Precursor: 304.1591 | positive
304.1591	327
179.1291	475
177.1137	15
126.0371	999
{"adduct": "[M+H]+", "neutral_mass": "303.1518", "candidate_formulas": "C9H20F3N5O3 (0.0 ppm), C15H21N5S (+0.2 ppm), C14H23ClFN3O (+1.5 ppm), C13H23FN3O2P (+2.1 ppm), C12H22FN5OS (-3.6 ppm); 10 CHNOPSFCl formulas within 5 ppm", "formula": "C15H21N5S", "fragments": "179.1291 C9H15N4+, 126.0371 C6H8NS+", "smiles": "Cc1nc(C)c(CN2CCN(c3ncncc3C)CC2)s1", "instrument": "Orbitrap ID-X", "collision_energy": "20% (normalized)"}
